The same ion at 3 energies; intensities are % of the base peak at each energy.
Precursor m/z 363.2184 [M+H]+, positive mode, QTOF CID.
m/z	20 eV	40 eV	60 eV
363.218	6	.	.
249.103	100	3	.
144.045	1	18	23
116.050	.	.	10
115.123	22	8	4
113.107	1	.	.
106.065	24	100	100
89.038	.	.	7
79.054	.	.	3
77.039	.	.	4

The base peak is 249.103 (C16H13N2O+) when the collision energy is low and 106.065 (C7H8N+) when it is high.
fragments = 249.103 C16H13N2O+; 144.045 C9H6NO+; 115.123 C6H15N2+; 106.065 C7H8N+
formula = C22H26N4O
smiles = CCN1CCN(Cc2ccc(NC(=O)c3cc4ccccc4[nH]3)cc2)CC1
